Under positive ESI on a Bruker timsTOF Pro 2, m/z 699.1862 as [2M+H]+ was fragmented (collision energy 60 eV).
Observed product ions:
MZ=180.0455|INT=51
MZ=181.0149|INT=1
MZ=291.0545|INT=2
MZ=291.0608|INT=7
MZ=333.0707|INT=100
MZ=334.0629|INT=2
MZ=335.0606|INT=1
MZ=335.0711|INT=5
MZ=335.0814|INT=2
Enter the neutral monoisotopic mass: 349.0896. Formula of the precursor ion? C32H33F2N6O6S2+. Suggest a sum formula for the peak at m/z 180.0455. C9H7FNO2+. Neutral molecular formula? C16H16FN3O3S. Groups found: amide; benzene ring; thiophene; aryl fluoride. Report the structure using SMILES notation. C(N)(=O)c1c(NC(=O)c2cc(NC(C)=O)ccc2F)sc(C)c1C.
